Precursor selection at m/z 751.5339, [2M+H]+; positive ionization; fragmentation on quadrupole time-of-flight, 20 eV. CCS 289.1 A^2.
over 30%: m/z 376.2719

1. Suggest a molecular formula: C20H33N5O2
2. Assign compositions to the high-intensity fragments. 376.2719 C20H34N5O2+
